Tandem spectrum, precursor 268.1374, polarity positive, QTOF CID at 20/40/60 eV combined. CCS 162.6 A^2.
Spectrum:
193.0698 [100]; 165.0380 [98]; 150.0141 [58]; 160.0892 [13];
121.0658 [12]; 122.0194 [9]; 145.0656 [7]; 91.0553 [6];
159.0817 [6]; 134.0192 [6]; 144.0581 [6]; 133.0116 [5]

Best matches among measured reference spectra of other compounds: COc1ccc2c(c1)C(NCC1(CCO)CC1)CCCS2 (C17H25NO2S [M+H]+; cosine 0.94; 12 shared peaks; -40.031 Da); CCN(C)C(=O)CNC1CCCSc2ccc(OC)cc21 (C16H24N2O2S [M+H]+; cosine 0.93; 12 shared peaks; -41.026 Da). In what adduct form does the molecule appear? [M+H]+. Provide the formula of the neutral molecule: C14H21NO2S. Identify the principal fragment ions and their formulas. 193.0698 C11H13OS+, 165.0380 C9H9OS+, 160.0892 C11H12O+, 150.0141 C8H6OS+, 121.0658 C8H9O+. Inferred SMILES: COc1ccc2c(c1)C(NCC(C)O)CCCS2.
